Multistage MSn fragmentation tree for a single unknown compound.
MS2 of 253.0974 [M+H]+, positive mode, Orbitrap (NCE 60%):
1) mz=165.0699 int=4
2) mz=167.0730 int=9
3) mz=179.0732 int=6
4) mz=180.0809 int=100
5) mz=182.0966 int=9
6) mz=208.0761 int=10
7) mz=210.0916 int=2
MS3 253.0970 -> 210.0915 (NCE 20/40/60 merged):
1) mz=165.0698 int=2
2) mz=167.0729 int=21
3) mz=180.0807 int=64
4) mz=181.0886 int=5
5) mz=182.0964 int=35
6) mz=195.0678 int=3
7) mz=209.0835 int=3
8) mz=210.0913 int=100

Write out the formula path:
C15H13N2O2+ -(CHNO)-> C14H12NO+
1. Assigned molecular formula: C15H12N2O2
2. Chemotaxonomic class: Benzazepines / Dibenzazepines
3. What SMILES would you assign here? c1ccc2c(c1)N(C(N)=O)c1ccccc1CC2=O
4. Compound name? Oxcarbazepine
